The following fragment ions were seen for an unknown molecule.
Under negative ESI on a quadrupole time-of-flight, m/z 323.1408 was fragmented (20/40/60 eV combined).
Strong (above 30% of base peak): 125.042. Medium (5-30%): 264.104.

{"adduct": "[M-H]-", "formula": "C16H21FN2O4", "groups": "amide, alcohol, benzene ring, piperidine, aryl fluoride", "smiles": "Cc1ccc(F)c(OCC(=O)N2CCCC(O)(CC(N)=O)C2)c1"}
